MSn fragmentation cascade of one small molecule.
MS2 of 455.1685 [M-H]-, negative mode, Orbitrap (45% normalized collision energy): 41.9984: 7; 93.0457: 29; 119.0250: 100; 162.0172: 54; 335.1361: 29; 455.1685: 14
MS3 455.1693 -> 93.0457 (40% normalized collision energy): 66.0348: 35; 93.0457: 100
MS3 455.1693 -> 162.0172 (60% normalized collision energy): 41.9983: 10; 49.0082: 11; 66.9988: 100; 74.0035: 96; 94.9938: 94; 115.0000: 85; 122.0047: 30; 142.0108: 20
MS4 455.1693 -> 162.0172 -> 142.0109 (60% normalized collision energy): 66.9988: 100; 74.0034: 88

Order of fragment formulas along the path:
C24H22F3N4O2- -(C19H17F3N2O2)-> C5H5N2-
C24H22F3N4O2- -(C18H19N3O)-> C6H3F3NO- -(FH)-> C6H2F2NO-
{"formula": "C24H23F3N4O2", "smiles": "O=C(Nc1cccnc1)N1CCC(Cc2cccc(Oc3ccc(C(F)(F)F)cn3)c2)CC1", "name": "1-Piperidinecarboxamide, N-3-pyridinyl-4-[3-[5-(trifluoromethyl)-2-pyridinyl]oxy]phenyl]methyl]-"}
